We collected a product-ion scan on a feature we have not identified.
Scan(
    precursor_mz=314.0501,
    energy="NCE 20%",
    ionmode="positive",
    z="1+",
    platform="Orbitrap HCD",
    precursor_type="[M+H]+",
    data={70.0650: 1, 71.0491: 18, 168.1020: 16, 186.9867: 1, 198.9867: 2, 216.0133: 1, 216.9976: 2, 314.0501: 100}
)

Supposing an [M+H]+ ion, M works out to 314.0501 - 1.0073 = 313.0428 Da.
Allowing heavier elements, C12H16BrN3O2 fits at +0.7 ppm (RDBE 6).
Peak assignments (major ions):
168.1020 C9H14NO2+, loss of C3H3BrN2
71.0491 C4H7O+, loss of C8H10BrN3O
ID: O=C(C1CCCO1)N1CC(Cn2cc(Br)cn2)C1  FORMULA: C12H16BrN3O2
